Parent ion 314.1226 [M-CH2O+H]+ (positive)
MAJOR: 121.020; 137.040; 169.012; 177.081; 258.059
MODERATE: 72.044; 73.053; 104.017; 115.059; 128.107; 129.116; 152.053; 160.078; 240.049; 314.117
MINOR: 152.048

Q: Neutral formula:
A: C16H22FNO4S
Q: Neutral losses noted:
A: C4H8 (butene) to 258.059
Q: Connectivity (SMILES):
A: CC(C(=O)NC(C)(C)C)S(=O)Cc1cc(F)cc2c1OCOC2
Q: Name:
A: N-tert-butyl-2-[(6-fluoro-2,4-dihydro-1,3-benzodioxin-8-yl)methanesulfinyl]propanamide
Q: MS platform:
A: Bruker timsTOF Pro 2
Q: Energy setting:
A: 20 eV
Q: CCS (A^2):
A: 167.2
